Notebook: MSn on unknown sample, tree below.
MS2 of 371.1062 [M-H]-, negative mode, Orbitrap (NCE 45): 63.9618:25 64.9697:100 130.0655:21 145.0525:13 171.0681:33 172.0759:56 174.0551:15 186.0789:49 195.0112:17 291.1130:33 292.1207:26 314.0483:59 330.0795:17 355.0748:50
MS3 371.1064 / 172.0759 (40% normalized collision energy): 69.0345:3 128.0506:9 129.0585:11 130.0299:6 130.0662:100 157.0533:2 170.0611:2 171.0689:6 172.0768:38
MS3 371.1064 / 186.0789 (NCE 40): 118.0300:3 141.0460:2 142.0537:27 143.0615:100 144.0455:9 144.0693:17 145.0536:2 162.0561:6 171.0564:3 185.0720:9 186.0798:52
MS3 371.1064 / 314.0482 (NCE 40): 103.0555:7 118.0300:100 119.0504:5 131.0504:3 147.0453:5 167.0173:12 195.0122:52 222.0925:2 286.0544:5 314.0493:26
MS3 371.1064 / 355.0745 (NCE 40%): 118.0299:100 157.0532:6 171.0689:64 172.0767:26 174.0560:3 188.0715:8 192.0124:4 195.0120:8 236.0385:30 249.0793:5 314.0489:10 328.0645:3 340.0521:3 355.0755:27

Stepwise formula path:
C19H19N2O4S-, minus C8H9NO3S gives C11H10NO-
C19H19N2O4S-, minus CH4 gives C18H15N2O4S-
formula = C19H20N2O4S
name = 4-(3,5-DIMETHYL-1,2-OXAZOL-4-YL)-N-[(4-METHOXYPHENYL)METHYL]BENZENE-1-SULFONAMIDE
smiles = COc1ccc(CNS(=O)(=O)c2ccc(-c3c(C)noc3C)cc2)cc1
